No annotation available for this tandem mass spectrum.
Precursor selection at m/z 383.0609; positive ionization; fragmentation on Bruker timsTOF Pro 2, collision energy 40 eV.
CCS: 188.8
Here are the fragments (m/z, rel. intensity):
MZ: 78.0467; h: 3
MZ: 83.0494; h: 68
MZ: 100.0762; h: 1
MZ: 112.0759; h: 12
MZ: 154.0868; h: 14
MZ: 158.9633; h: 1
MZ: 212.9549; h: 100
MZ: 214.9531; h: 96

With [M+H]+ as the ion type, we get M = 383.0609 - 1.0073 = 382.0536.
The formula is C16H19BrN2O4 (+2.1 ppm, RDBE 8).
Breaking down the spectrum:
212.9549 C8H6BrO2+, loss of C8H14N2O2
154.0868 C8H12NO2+, loss of C8H8BrNO2
112.0759 C6H10NO+, loss of C10H10BrNO3
83.0494 C5H7O+, loss of C11H13BrN2O3
Final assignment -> N-[(7-bromo-1,3-dioxaindan-5-yl)methyl]-3-[(2-methylcyclopropyl)formamido]propanamide, C16H19BrN2O4, C1C(C)C1C(=O)NCCC(=O)NCc1cc(Br)c2c(c1)OCO2
Positional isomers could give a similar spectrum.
